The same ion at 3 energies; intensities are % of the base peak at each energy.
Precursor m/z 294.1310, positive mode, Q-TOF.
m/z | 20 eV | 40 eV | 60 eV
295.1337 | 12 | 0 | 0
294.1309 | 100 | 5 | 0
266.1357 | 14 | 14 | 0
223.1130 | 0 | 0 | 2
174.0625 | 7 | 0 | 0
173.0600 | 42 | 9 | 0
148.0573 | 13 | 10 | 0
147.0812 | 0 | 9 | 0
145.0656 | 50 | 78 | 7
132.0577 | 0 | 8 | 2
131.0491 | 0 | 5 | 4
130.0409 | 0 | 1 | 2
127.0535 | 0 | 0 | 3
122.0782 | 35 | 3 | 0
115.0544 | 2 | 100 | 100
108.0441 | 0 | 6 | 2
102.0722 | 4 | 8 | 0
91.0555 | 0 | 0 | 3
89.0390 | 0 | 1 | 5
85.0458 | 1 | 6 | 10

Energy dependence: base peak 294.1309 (C16H18F2NO2+) at low CE -> 115.0544 (C9H7+) at high CE.
{"adduct": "[M+H-NH3]+", "formula": "C16H20F2N2O2", "smiles": "COc1cccc2c1CCC2(N)C(=O)N1CCCC(F)(F)C1"}
